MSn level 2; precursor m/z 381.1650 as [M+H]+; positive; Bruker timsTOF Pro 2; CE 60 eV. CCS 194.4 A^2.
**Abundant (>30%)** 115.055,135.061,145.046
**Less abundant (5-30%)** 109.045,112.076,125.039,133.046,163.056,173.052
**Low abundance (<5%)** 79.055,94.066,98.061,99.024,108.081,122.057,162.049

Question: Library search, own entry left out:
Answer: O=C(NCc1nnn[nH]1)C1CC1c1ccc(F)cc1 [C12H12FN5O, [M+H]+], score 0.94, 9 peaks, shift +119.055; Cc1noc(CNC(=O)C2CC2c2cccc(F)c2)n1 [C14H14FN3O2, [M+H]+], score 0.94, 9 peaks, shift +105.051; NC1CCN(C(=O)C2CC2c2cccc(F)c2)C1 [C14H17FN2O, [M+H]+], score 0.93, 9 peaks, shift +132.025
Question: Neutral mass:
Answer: 380.1570
Question: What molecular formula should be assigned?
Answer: C19H25FN2O3S
Question: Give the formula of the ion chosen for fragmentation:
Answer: C19H26FN2O3S+
Question: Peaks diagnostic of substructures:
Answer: 109.045 = fluorobenzyl
Question: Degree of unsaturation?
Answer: 8
Question: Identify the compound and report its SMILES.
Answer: CN=S1(=O)CCC2(CC1)CN(C(=O)C1CC1c1cccc(F)c1)CCO2
